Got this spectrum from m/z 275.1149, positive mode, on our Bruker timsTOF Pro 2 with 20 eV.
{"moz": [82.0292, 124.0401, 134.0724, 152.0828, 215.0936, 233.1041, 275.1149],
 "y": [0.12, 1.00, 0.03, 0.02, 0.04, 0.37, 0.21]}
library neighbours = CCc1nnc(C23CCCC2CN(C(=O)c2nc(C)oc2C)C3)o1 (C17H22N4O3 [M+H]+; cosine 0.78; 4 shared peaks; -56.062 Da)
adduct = [M+H]+
neutral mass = 274.1066
candidate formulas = C7H20Cl2N6O (+0.2 ppm), C13H14N4O3 (+3.8 ppm), C7H16F2N4O5 (-4.6 ppm), C10H20F2O4S (+9.4 ppm); 26 CHNOPSFCl formulas within 10 ppm
formula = C13H14N4O3
groups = amide, pyridine
smiles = CC(=O)Nc1cccnc1NC(=O)c1c(C)noc1C
name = N-(3-acetamidopyridin-2-yl)-3,5-dimethyl-1,2-oxazole-4-carboxamide
